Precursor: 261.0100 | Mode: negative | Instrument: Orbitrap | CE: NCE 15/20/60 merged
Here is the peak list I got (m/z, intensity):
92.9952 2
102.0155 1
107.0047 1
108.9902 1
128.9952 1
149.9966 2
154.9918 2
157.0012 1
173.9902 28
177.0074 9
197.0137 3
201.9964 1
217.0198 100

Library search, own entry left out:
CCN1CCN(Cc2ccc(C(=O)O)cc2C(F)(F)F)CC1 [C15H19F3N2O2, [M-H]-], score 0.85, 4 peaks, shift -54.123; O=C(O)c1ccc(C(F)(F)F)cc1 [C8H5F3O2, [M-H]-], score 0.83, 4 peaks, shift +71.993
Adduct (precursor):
[M-H]-
Neutral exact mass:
262.0177
MolecularFormula:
C7H4F6N2O2
Which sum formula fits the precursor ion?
C7H3F6N2O2-
Structure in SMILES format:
Cn1nc(C(F)(F)F)c(C(=O)O)c1C(F)(F)F
